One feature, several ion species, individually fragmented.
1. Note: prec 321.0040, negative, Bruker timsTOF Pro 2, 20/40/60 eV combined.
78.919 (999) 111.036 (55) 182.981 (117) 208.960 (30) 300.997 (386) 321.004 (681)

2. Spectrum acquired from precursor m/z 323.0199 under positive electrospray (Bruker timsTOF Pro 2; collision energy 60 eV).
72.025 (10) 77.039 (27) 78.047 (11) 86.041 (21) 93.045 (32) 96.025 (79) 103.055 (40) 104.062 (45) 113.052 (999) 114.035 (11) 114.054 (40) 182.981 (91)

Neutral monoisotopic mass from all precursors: 322.0113 from 321.0040 as [M-H]-, 322.0126 from 323.0199 as [M+H]+.
{"formula": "C14H12BrFN2O", "fragments": "from the [M-H]- precursor, 300.997 C14H10BrN2O-, 182.981 C8H8Br-, 111.036 C5H4FN2-, 78.919 Br-", "smiles": "c1cncc(F)c1NC(=O)Cc1ccc(C)c(Br)c1"}
